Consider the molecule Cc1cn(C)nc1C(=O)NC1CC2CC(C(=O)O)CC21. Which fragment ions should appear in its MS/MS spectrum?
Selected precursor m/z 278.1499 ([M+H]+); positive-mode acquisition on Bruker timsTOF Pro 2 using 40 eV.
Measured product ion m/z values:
strong (>30%): 123.0559 [C6H7N2O+]
medium (5-30%): 77.0389 [C6H5+] 91.0544 [C7H7+] 93.0702 [C7H9+]
